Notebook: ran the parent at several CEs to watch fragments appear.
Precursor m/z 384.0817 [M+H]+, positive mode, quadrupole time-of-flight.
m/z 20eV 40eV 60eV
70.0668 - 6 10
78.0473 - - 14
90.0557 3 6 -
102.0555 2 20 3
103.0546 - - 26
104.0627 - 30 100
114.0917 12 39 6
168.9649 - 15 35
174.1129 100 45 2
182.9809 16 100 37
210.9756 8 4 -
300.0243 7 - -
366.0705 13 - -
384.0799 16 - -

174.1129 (C8H16NO3+) rules the low-energy spectrum, and 104.0627 (C8H8+) rules the high-energy one.
Major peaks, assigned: 366.0705 C17H21BrNO3+, 182.9809 C8H8Br+, 174.1129 C8H16NO3+, 168.9649 C7H6Br+, 114.0917 C6H12NO+, 104.0627 C8H8+, 103.0546 C8H7+, 102.0555 C4H8NO2+
Provide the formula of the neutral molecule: C17H22BrNO4
Resolved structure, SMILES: O=C(O)CCN(C(=O)CCc1ccccc1Br)C1CCOCC1
